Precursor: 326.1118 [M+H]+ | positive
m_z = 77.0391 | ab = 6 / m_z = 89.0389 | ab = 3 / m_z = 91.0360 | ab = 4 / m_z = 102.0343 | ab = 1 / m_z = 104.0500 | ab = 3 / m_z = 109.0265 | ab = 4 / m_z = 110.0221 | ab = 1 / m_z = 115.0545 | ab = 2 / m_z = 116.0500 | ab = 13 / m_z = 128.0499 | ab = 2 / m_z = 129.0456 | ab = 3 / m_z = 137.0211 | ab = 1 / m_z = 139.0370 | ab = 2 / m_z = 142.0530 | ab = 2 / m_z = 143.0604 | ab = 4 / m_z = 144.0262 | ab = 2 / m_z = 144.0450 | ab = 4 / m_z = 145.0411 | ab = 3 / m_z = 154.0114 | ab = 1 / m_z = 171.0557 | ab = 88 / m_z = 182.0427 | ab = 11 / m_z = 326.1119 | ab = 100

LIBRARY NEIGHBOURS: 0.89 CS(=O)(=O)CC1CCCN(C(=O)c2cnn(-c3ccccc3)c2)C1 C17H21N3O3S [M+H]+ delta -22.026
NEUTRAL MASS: 325.1038
CANDIDATE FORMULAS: C7H16ClF4N7O (+1.3 ppm), C15H14F3N3O2 (+2.2 ppm), C21H12FN3 (+9.2 ppm); 59 CHNOPSFCl formulas within 10 ppm
FORMULA: C15H14F3N3O2
FRAGMENTS: 182.0427 C6H7F3NO2+; 171.0557 C10H7N2O+; 77.0391 C6H5+
SMILES: O=C(c1cnn(-c2ccccc2)c1)N1CCC(O)(C(F)(F)F)C1
INSTRUMENT: Bruker timsTOF Pro 2
COLLISION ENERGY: 20/40/60 eV combined
CCS: 173.6
